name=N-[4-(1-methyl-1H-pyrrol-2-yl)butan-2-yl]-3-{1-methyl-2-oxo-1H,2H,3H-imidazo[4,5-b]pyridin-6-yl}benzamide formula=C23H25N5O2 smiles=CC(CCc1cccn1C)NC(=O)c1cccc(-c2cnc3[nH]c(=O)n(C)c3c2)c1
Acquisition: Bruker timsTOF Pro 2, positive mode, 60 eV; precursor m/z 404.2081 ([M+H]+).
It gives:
[94.066|0.20[C6H8N+] 140.050|0.22[C10H6N+] 142.066|0.02[C10H8N+] 154.066|0.06[C11H8N+] 155.063|0.07 167.061|0.17 169.077|0.13 181.073|0.12 196.088|0.12[C12H10N3+] 197.072|0.06 209.059|0.22 223.075|0.15 224.082|1.00[C13H10N3O+] 226.098|0.04[C13H12N3O+] 252.077|0.06[C14H10N3O2+]]
